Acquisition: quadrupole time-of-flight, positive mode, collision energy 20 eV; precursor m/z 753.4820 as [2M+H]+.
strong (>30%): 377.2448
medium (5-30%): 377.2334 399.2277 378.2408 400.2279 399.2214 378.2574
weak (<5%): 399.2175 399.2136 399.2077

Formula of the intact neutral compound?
C21H32N2O4
